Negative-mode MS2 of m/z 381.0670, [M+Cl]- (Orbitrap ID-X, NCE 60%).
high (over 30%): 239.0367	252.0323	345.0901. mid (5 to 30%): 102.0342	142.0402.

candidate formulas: C12H25Cl2N2O3P (-1.1 ppm), C20H15ClN4 (-2.7 ppm), C13H14N8O2S (+4.5 ppm), C17H15F5O2 (-4.7 ppm), C14H19ClF4O3 (+5.0 ppm); 46 CHNOPSFCl formulas within 5 ppm
formula: C20H15ClN4
precursor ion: C20H15Cl2N4-
fragments: 345.0901 C20H14ClN4-, 252.0323 C14H7ClN3-, 142.0402 C8H4N3-
smiles: c12ccccc1c(NCc1cccnc1)nc(-c1ccc(Cl)cc1)n2
